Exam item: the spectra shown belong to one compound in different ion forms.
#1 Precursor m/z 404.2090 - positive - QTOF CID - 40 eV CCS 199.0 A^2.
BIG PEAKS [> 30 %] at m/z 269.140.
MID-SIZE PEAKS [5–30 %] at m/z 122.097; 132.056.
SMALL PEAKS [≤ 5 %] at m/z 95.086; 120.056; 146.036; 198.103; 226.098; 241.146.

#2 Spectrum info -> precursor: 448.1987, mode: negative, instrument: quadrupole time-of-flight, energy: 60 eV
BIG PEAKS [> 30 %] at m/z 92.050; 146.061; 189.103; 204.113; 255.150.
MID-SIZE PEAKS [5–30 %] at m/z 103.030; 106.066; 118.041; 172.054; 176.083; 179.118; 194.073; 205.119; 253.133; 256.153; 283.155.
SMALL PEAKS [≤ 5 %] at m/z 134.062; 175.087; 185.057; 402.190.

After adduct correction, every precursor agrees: 403.2017 from 404.2090 as [M+H]+; 403.2005 from 448.1987 as [M+HCOO]-.
Anyone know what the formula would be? C23H25N5O2
Identify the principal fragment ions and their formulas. from the [M+H]+ precursor, 269.140 C15H17N4O+; 132.056 C7H6N3+; 122.097 C8H12N+
Annotated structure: O=C(CCN1CC2CCCC2(c2nc(-c3cccnc3)no2)C1)Nc1ccccc1
